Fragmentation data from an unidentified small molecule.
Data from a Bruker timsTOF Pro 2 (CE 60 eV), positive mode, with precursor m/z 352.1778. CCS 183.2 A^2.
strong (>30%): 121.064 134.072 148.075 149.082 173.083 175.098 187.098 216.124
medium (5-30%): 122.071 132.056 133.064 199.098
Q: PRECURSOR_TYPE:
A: [M+H]+
Q: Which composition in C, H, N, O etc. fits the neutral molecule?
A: C19H21N5O2
Q: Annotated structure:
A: Cc1cn2nc(NC3CCN(C(=O)COc4ccccc4)C3)ccc2n1
Q: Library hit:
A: 1-[3-({2-methylimidazo[1,2-b]pyridazin-6-yl}amino)pyrrolidin-1-yl]-2-phenoxyethan-1-one
